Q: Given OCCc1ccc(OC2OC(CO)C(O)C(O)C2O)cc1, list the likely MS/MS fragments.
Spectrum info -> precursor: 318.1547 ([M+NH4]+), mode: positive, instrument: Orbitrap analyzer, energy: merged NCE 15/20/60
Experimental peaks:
# DOMINANT
69.033 85.028 121.065 127.039 145.049 180.087 205.086 318.156
# INTERMEDIATE
61.028 97.028 156.102 163.060 187.075 229.086 265.107
